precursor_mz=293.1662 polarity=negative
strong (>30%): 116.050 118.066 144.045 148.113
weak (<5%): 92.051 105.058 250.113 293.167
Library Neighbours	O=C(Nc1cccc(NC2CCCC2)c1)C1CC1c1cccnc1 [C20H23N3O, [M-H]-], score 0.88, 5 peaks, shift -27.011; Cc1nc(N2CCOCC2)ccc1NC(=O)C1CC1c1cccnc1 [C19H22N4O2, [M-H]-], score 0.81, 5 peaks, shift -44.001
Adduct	[M-H]-
Neutral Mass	294.1732
Formula	C19H22N2O
Fragments	148.113 C10H14N-; 144.045 C9H6NO-; 118.066 C8H8N-
Groups	amide; benzene ring; pyridine
Smiles	c1(CCCC)ccc(NC(=O)C2CC2c2cccnc2)cc1
Instrument	Bruker timsTOF Pro 2
Collision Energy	40 eV
Ccs	186.8
